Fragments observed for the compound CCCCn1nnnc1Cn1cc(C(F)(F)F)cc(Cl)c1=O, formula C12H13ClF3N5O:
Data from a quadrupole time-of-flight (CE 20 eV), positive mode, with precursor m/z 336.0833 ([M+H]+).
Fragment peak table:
m=336.084;h=84[C12H14ClF3N5O+]  m=293.066;h=12  m=280.021;h=24[C8H6ClF3N5O+]  m=237.005;h=43  m=224.010;h=3  m=209.993;h=100[C7H4ClF3NO+]  m=197.993;h=20[C6H4ClF3NO+]  m=181.998;h=24[C6H4ClF3N+]  m=179.983;h=5[C6H2ClF3N+]  m=146.022;h=4[C6H3F3N+]  m=111.092;h=36.
Ion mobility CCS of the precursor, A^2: 170.0
